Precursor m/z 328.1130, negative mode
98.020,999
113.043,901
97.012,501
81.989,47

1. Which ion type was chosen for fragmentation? [M-H]-
2. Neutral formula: C17H19N3O2S
3. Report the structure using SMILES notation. CC(NC(=O)c1snnc1C(C)(C)C)c1cc2ccccc2o1
4. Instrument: Bruker timsTOF Pro 2
5. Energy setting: 60 eV
6. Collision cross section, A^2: 182.7
